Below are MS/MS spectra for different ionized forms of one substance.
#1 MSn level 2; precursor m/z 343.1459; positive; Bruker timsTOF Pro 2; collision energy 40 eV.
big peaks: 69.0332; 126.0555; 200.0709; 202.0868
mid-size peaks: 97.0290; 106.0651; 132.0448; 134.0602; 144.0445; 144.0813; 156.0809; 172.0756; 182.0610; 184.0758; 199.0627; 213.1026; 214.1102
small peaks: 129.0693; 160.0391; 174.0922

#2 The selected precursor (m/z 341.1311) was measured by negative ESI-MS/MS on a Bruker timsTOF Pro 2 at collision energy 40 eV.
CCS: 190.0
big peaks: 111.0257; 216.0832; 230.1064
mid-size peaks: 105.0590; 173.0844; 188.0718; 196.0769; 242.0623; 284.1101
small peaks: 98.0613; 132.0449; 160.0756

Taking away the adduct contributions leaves 342.1386 from 343.1459 as [M+H]+; 342.1384 from 341.1311 as [M-H]-.
1. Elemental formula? C19H19FN2O3
2. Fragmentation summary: from the [M+H]+ precursor, 202.0868 C12H12NO2+; 200.0709 C12H10NO2+; 184.0758 C12H10NO+; 126.0555 C6H8NO2+; 69.0332 C4H5O+
3. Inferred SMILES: O(Cc1cccc(NC(=O)C2(C(=O)NC)CC2)c1)c1cccc(F)c1
